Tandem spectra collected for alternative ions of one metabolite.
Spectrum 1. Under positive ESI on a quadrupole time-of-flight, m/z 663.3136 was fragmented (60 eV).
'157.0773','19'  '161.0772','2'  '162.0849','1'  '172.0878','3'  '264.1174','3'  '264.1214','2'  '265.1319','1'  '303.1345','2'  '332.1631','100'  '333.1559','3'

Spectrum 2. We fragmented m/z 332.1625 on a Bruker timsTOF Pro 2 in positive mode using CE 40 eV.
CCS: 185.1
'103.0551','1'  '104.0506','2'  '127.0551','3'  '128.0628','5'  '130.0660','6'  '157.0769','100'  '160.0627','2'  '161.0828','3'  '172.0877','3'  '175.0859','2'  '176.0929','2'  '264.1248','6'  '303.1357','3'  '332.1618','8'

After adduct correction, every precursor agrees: 331.1532 from 663.3136 as [2M+H]+, 331.1552 from 332.1625 as [M+H]+.
FORMULA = C18H17N7
FRAGMENTS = from the [M+H]+ precursor, 264.1248 C15H14N5+; 161.0828 C8H9N4+; 157.0769 C10H9N2+
SMILES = c1cnn(-c2ccc(CNc3ccc4nnc(C5CC5)n4n3)cc2)c1
